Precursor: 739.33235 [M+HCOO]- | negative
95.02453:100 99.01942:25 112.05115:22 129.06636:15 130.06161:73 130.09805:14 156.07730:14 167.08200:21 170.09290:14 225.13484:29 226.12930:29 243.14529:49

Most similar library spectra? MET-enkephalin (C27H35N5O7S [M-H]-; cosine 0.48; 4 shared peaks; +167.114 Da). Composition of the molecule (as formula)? C33H43FN10O6. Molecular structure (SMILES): NC(=O)C(Cc1c[nH]c2ccccc12)NC(=O)CNC(=O)C(CCCN=C(N)N)NC(=O)C1CC(O)CN1C(=O)C(N)Cc1ccc(F)cc1. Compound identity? Nemifitide. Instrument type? Orbitrap ID-X. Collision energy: 60% (normalized).
